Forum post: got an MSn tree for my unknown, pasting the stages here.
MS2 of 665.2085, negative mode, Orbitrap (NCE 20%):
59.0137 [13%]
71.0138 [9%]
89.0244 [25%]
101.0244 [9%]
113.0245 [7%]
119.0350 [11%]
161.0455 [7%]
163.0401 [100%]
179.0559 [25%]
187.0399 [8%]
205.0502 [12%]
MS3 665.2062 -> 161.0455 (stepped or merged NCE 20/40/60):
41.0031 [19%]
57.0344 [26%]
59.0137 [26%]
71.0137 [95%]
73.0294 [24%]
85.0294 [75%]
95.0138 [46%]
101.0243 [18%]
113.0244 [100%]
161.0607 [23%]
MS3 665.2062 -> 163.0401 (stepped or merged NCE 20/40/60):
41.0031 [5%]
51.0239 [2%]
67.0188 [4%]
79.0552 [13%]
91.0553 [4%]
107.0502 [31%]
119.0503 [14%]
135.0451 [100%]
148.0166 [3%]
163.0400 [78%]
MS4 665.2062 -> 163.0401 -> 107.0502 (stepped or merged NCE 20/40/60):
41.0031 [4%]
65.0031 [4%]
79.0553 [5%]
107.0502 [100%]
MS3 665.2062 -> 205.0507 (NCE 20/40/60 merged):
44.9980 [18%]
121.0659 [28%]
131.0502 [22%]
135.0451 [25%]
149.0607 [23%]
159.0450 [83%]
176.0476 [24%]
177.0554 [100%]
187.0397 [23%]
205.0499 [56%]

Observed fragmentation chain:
C31H37O16- -(C25H28O11)-> C6H9O5-
C31H37O16- -(C22H30O13)-> C9H7O3- -(C2O2)-> C7H7O-
C31H37O16- -(C20H28O12)-> C11H9O4-
Q: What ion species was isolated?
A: [M+HCOO]-
Q: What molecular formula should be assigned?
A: C30H36O14
Q: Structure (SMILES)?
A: CC1=CC(=O)C2(OC3OC(C)C(O)C(O)C3OC(=O)C=Cc3ccccc3)C=COC(OC3OC(CO)C(O)C(O)C3O)C12
